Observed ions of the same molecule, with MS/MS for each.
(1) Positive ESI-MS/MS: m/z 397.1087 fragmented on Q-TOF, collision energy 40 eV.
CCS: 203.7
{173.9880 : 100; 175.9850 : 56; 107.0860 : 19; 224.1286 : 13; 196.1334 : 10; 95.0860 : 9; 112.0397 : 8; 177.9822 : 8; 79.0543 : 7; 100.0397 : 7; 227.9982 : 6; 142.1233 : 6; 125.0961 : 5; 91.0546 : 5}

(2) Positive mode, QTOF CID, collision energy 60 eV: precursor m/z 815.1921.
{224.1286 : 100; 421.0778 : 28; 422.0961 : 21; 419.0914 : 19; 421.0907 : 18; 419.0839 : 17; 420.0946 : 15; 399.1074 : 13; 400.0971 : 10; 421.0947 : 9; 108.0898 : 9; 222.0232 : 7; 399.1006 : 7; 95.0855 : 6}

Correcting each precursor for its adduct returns 396.1014 from 397.1087 as [M+H]+, 396.1014 from 815.1921 as [2M+Na]+.
FORMULA	C19H22Cl2N2O3
FRAGMENTS	from the [M+H]+ precursor, 224.1286 C12H18NO3+; 196.1334 C11H18NO2+; 173.9880 C7H6Cl2N+; 107.0860 C8H11+; 95.0860 C7H11+
NAME	1-(3,5-dichlorophenyl)-4-[3-(oxan-4-yl)azetidine-1-carbonyl]pyrrolidin-2-one
SMILES	O=C(C1CC(=O)N(c2cc(Cl)cc(Cl)c2)C1)N1CC(C2CCOCC2)C1
